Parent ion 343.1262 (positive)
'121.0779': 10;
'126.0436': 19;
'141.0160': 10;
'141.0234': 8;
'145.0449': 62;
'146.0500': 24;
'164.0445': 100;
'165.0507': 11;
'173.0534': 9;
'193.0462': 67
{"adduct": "[M+H]+", "formula": "C19H16F2N2O2", "fragments": "193.0462 C11H7F2O+; 164.0445 C10H6F2+; 145.0449 C10H6F+", "smiles": "CC(=O)Nc1ccc(NCc2ccc(-c3c(F)cccc3F)o2)cc1", "instrument": "Bruker timsTOF Pro 2", "collision_energy": "60 eV", "ccs": "185.3"}
